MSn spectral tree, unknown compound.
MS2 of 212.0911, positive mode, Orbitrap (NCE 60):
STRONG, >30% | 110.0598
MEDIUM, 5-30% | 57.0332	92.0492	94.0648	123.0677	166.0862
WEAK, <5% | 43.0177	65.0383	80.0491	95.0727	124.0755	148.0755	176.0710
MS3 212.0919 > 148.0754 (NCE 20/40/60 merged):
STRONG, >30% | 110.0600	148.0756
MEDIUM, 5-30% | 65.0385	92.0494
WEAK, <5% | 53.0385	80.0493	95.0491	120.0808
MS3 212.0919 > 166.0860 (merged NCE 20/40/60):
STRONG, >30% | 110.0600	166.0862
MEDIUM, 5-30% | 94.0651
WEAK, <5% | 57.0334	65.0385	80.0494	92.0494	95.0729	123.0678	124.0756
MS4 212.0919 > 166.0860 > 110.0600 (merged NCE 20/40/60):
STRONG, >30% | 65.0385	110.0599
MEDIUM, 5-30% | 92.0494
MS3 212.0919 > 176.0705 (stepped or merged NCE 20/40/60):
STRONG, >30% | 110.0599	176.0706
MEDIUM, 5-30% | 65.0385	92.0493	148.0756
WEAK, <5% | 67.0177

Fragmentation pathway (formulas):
C10H14NO4+ -(CH4O3)-> C9H10NO+
C10H14NO4+ -(CH2O2)-> C9H12NO2+ -(C3H4O)-> C6H8NO+
C10H14NO4+ -(H4O2)-> C10H10NO2+
Precursor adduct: [M+H]+
Write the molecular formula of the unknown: C10H13NO4
Annotated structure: Cc1cccc(=O)n1CC(C)(O)C(=O)O
